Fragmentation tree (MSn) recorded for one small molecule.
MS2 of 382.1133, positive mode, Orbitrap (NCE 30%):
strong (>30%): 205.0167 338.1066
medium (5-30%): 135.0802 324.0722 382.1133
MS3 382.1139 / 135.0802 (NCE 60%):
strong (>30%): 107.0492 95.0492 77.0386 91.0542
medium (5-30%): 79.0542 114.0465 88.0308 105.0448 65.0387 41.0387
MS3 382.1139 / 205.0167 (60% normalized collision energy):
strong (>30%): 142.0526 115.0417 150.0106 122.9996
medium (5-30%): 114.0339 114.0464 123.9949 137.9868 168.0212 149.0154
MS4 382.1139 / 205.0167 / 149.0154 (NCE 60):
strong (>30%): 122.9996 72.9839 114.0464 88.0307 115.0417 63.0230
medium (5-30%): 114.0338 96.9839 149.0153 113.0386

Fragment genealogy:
C19H18BClN3O3+, minus C10H7BClN3O2 gives C9H11O+
C19H18BClN3O3+, minus C9H12BNO2 gives C10H6ClN2O+, minus CN2O gives C9H6Cl+
What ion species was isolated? [M+H]+. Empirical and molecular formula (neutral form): C19H17BClN3O3. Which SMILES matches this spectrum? CC1(C)OB(O)c2cc(NC(=O)c3ccc(-n4cccn4)cc3Cl)ccc21.
